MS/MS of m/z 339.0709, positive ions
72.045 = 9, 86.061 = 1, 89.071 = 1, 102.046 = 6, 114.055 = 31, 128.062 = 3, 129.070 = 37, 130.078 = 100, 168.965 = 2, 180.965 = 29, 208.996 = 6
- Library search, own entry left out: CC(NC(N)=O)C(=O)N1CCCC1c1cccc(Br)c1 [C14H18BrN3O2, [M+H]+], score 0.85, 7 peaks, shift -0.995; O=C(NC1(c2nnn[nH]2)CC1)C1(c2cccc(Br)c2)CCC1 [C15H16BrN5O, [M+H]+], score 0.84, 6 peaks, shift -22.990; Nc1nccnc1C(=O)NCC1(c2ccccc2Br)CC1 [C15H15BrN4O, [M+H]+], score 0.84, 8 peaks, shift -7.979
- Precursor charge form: [M+H]+
- Exact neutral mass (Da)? 338.0630
- Chemical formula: C15H19BrN2O2
- Assign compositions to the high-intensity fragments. 130.078 C10H10+, 129.070 C10H9+, 114.055 C5H8NO2+
- What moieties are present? amide, benzene ring, aryl bromide
- What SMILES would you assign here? C(CNC(C)=O)C(=O)NC1(c2cccc(Br)c2)CCC1
- Instrument: Bruker timsTOF Pro 2
- Collision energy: 40 eV
- Collision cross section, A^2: 174.9
